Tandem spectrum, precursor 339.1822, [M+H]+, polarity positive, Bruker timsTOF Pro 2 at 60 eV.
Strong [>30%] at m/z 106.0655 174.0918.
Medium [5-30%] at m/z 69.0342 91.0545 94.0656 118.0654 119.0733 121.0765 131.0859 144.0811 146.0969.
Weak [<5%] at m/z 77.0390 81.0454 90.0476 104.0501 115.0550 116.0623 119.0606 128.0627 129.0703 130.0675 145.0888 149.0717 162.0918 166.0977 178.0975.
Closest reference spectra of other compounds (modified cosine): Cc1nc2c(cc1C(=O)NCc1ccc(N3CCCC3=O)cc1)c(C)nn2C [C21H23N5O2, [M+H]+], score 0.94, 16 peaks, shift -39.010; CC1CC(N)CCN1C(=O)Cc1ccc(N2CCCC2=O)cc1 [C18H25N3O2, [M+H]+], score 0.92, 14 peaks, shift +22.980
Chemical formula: C19H22N4O2
Main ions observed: 174.0918 C11H12NO+, 121.0765 C7H9N2+, 106.0655 C7H8N+
Structure, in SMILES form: O=C(NCc1ccc(N2CCCC2=O)cc1)C1CCn2cncc2C1
